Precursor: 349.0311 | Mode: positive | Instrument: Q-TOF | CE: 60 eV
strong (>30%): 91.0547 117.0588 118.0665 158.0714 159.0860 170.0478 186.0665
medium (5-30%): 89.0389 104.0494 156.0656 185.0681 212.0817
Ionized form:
[M+H]+
Best-fit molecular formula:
C14H13BrN4O2
Identify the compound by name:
3-({3-[(5-bromopyrimidin-2-yl)oxy]phenyl}amino)pyrrolidin-2-one
Please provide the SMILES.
O=C1NCCC1Nc1cccc(Oc2ncc(Br)cn2)c1
